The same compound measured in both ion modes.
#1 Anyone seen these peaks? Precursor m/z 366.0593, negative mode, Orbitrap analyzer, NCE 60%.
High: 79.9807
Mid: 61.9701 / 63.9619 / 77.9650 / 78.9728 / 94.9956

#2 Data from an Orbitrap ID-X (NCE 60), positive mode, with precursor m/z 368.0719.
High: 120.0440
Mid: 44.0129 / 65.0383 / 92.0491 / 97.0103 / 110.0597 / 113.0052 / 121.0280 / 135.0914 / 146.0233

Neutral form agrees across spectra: 367.0666 from 366.0593 as [M-H]-; 367.0646 from 368.0719 as [M+H]+.
Formula	C15H17N3O4S2
Fragments	from the [M+H]+ precursor, 135.0914 C8H11N2+; 120.0440 C7H6NO+; 97.0103 C5H5S+; 92.0491 C6H6N+; 44.0129 CH2NO+
Smiles	CCNC(=O)c1ccc(NC(=O)Cc2ccc(S(N)(=O)=O)s2)cc1
